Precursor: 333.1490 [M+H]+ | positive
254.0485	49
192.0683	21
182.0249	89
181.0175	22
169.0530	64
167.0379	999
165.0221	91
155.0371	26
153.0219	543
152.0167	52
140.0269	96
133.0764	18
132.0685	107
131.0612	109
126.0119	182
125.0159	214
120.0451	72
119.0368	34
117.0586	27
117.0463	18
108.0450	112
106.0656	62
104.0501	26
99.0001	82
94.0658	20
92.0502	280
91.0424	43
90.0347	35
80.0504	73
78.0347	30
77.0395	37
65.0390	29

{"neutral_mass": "332.1404", "formula": "C17H21ClN4O", "fragments": "167.0379 C8H8ClN2+; 153.0219 C7H6ClN2+; 126.0119 C6H5ClN+; 125.0159 C7H6Cl+; 92.0502 C6H6N+", "smiles": "CN(C)Cc1ccc(C(=O)Nc2cccc(Cl)c2N(C)C)cn1", "instrument": "Bruker timsTOF Pro 2", "collision_energy": "60 eV"}
